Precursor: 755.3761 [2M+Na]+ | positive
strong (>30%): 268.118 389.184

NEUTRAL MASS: 366.1943
FORMULA: C22H26N2O3
INSTRUMENT: Bruker timsTOF Pro 2
COLLISION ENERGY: 20/40/60 eV combined
CCS: 272.2
